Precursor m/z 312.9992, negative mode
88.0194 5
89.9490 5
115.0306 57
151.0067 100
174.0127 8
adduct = [M-H]-
formula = C11H11ClN4OS2
smiles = N(c1nnc(SCCC(N)=O)s1)c1ccccc1Cl
name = 3-({5-[(2-chlorophenyl)amino]-1,3,4-thiadiazol-2-yl}sulfanyl)propanamide
instrument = Bruker timsTOF Pro 2
collision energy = 60 eV
ccs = 166.8
